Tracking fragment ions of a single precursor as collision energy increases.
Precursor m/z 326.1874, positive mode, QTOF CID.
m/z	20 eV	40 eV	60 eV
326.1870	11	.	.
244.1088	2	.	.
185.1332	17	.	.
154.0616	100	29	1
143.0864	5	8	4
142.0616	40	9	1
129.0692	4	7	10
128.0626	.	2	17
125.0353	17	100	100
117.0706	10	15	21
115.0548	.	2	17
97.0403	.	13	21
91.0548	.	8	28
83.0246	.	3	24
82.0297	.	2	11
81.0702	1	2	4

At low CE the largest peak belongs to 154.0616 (C6H8N3O2+); by high CE, 125.0353 (C5H5N2O2+) is largest.
Adduct	[M+H]+
Fragments	185.1332 C14H17+; 154.0616 C6H8N3O2+; 142.0616 C5H8N3O2+; 129.0692 C10H9+; 128.0626 C10H8+; 125.0353 C5H5N2O2+; 117.0706 C9H9+; 115.0548 C9H7+
Formula	C19H23N3O2
Name	2-(5-methyl-1,3,4-oxadiazol-2-yl)-1-{1-phenyl-2-azaspiro[3.5]nonan-2-yl}ethan-1-one
Smiles	c1ccccc1C1N(C(=O)Cc2nnc(C)o2)CC12CCCCC2
